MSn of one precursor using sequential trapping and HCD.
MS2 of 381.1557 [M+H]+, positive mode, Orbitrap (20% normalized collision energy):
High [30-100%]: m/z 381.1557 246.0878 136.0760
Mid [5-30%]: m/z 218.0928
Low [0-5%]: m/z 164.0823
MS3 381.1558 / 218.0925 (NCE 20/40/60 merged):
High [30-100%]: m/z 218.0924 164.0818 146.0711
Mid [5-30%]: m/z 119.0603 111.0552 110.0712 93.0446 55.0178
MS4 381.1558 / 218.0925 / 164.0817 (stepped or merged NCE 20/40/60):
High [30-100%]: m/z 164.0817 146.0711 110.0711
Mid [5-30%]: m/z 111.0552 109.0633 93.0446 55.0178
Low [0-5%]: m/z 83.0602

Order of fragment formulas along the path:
C20H21N4O4+, minus C9H9NO2 gives C11H12N3O2+, minus C3H2O gives C8H10N3O+
{"formula": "C20H20N4O4", "smiles": "COc1ccccc1N1CC(C(=O)N2CCC(=O)Nc3ccncc32)CC1=O"}
